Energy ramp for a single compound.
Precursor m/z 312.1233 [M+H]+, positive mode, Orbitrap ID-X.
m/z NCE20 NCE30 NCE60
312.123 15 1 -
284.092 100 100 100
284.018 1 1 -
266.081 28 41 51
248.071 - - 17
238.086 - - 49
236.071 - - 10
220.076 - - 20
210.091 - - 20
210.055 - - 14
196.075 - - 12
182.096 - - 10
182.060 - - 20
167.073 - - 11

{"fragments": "284.092 C16H14NO4+; 266.081 C16H12NO3+; 248.071 C16H10NO2+; 238.086 C15H12NO2+; 236.071 C15H10NO2+; 220.076 C15H10NO+; 210.091 C14H12NO+; 210.055 C13H8NO2+", "formula": "C18H17NO4", "smiles": "O(CC)C(=O)c1cc2c(n(-c3ccccc3)c1=O)CCCC2=O"}
